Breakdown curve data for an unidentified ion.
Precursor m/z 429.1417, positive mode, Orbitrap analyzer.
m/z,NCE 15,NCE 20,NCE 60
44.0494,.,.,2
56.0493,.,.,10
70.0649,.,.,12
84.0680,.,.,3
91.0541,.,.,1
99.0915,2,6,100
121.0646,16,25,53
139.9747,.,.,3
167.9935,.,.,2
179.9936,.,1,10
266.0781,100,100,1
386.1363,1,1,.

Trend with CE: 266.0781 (C12H16N3S2+) dominant early, 99.0915 (C5H11N2+) dominant late.
Fragmented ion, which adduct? [M+H]+. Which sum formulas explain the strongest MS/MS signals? 266.0781 C12H16N3S2+; 179.9936 C8H6NS2+; 121.0646 C8H9O+; 99.0915 C5H11N2+; 70.0649 C4H8N+. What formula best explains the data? C21H24N4O2S2. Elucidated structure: COc1ccc(CNC(=O)N2CCN(Cc3nc(-c4cccs4)cs3)CC2)cc1.
